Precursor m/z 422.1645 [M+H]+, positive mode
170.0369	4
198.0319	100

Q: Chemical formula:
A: C21H25ClFN3O3
Q: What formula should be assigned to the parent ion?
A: C21H26ClFN3O3+
Q: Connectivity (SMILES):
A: O1CCN(Cc2ccc(F)cc2)CC1CNC(=O)c1cc(Cl)c(N)cc1OCC
Q: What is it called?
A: Mosapride
Q: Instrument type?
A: Orbitrap ID-X
Q: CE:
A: 30% (normalized)
